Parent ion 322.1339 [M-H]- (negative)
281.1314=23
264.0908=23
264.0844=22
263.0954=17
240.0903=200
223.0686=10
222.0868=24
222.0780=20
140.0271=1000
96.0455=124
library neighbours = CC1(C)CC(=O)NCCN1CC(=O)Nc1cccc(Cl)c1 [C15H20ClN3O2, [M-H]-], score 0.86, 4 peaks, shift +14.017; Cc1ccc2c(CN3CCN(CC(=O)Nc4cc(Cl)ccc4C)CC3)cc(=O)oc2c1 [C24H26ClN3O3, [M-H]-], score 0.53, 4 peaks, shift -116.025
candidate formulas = C16H22ClN3O2 (+3.5 ppm), C12H20F3N5S (+6.3 ppm), C21H22ClN (-9.0 ppm); 35 CHNOPSFCl formulas within 10 ppm
formula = C16H22ClN3O2
smiles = Cc1cc(Cl)ccc1NC(=O)CN1CCNC(=O)CC1(C)C
name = N-(4-chloro-2-methylphenyl)-2-(7,7-dimethyl-5-oxo-1,4-diazepan-1-yl)acetamide
instrument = Bruker timsTOF Pro 2
collision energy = 40 eV
ccs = 179.0
